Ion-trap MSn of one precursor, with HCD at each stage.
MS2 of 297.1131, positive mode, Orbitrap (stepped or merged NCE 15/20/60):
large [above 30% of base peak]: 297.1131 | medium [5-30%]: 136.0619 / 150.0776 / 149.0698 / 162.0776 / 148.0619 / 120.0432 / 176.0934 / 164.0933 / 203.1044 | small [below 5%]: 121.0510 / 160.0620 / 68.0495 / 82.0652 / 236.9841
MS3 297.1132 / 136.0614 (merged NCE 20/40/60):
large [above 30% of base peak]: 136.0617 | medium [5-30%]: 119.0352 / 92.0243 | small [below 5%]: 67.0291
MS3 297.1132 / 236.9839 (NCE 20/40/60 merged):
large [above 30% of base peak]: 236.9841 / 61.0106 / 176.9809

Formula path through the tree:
C11H17N6O2S+, minus C6H11NO2S gives C5H6N5+
How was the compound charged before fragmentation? [M+H]+. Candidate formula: C11H16N6O2S. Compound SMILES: CC1CN(c2ncnc3nc[nH]c23)CCN1S(C)(=O)=O. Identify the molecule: 6-[(3S)-4-methanesulfonyl-3-methylpiperazin-1-yl]-7H-purine.
